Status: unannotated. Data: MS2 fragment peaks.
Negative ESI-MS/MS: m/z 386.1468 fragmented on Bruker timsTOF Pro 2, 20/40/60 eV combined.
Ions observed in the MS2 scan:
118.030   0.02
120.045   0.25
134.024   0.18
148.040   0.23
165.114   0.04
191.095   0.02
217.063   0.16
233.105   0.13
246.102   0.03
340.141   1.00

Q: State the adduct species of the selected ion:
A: [M+HCOO]-
Q: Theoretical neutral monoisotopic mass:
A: 341.1488
Q: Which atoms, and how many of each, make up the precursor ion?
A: C18H20N5O5-
Q: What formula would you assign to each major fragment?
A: 340.141 C17H18N5O3-, 148.040 C8H6NO2-, 120.045 C7H6NO-
Q: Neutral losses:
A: CH2O2 (formic acid from the adduct) to 340.141
Q: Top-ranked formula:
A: C17H19N5O3
Q: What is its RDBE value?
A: 11
Q: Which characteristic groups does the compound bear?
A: amide, benzene ring
Q: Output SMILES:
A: CC(C)c1nnc2n1CCN(C(=O)Cn1c(=O)oc3ccccc31)C2
